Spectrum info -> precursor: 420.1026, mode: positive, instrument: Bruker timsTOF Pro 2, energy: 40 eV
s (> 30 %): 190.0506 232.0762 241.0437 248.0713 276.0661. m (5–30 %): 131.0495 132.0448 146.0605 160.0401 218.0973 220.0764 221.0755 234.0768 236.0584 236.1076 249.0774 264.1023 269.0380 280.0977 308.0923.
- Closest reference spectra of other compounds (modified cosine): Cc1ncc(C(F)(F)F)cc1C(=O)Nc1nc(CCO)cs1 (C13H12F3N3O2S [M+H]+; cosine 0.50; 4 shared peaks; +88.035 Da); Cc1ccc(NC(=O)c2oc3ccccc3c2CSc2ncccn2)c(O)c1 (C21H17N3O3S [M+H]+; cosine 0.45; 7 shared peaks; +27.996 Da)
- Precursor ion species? [M+H]+
- State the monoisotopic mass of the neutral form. 419.0940
- Molecular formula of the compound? C22H17N3O4S
- In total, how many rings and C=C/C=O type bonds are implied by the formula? 16
- Compound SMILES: O(C)C(=O)c1cccc(NC(=O)c2oc3ccccc3c2CSc2ncccn2)c1
